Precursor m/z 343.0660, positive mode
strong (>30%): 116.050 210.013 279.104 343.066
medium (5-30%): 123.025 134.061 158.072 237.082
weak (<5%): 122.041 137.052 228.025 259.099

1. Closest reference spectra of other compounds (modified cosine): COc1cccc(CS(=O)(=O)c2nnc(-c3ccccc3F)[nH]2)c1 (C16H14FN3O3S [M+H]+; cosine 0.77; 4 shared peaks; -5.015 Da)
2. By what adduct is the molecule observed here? [M+H]+
3. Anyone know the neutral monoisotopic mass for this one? 342.0587
4. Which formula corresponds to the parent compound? C16H11FN4O2S
5. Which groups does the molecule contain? sulfone, nitrile, benzene ring, aryl fluoride
6. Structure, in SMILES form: c1ccc(-c2nnc(S(=O)(=O)Cc3ccccc3C#N)[nH]2)c(F)c1
7. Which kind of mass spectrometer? Bruker timsTOF Pro 2
8. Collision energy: 20 eV
9. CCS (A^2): 172.8
